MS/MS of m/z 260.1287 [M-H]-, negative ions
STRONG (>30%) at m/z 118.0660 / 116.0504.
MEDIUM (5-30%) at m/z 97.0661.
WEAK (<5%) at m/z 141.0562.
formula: C15H19NO3
fragments: 118.0660 C8H8N-, 116.0504 C8H6N-, 97.0661 C6H9O-
groups: carboxylic acid; amide; benzene ring
smiles: C(C(=O)N1CCc2ccccc21)C(C)(C)CC(=O)O
name: 5-(2,3-dihydro-1H-indol-1-yl)-3,3-dimethyl-5-oxopentanoic acid
instrument: Bruker timsTOF Pro 2
collision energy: 40 eV
ccs: 165.0
